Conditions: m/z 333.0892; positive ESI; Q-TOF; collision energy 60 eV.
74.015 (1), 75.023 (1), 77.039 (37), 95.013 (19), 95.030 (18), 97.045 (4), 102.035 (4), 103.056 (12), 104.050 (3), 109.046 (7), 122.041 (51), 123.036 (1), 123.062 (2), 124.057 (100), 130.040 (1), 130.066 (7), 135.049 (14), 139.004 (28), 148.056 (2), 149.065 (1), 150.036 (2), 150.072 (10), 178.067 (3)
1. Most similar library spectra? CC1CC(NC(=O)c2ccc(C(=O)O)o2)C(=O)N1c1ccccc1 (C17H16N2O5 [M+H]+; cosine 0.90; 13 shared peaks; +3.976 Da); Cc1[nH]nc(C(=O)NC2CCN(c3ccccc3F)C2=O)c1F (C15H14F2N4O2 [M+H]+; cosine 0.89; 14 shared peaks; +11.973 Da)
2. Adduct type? [M+H]+
3. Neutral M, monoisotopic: 332.0808
4. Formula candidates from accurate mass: C16H13FN2O5 (+3.2 ppm), C12H17F4O4P (+5.6 ppm), C10H14FN6O4P (+6.3 ppm); 90 CHNOPSFCl formulas within 10 ppm
5. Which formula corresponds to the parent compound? C16H13FN2O5
6. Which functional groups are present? carboxylic acid, amide, lactam, benzene ring, furan, aryl fluoride
7. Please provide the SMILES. c1cccc(F)c1N1CCC(NC(=O)c2ccc(C(=O)O)o2)C1=O
